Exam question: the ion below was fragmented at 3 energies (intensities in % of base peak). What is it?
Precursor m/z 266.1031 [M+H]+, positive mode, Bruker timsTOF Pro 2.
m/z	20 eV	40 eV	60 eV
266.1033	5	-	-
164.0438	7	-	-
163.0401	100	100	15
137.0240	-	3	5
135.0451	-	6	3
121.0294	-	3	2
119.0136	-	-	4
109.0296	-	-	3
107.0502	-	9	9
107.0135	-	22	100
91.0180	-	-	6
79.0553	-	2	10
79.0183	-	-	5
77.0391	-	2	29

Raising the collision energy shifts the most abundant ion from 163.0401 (C9H7O3+) to 107.0135 (C6H3O2+).
What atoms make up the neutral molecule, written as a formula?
C13H15NO5
What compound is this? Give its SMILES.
O=C(O)CCCNC(=O)c1cccc2c1OCCO2
